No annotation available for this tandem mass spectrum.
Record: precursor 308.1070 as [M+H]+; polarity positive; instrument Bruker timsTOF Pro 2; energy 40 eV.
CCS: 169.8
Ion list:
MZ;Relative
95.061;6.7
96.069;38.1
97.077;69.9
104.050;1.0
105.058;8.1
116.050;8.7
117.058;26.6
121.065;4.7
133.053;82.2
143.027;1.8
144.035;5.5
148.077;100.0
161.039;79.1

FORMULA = C14H17N3O3S
SMILES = COc1ccc2c(c1)CCN2S(=O)(=O)c1c(C)n[nH]c1C
NAME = 1-[(3,5-dimethyl-1H-pyrazol-4-yl)sulfonyl]-5-methoxy-2,3-dihydro-1H-indole
